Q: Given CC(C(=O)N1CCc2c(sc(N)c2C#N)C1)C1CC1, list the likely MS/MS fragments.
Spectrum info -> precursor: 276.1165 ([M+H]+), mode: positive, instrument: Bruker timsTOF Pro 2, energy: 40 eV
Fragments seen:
**major [above 30% of base peak]** 151.0330 [C7H7N2S+] 150.0253 [C7H6N2S+] 163.0331 [C8H7N2S+] 180.0596 [C8H10N3S+]
**moderate [5-30%]** 178.0442 [C8H8N3S+] 130.0528 137.0176 [C6H5N2S+] 119.0605 206.0382 [C9H8N3OS+] 136.0226 [C7H6NS+] 177.0128 [C8H5N2OS+]
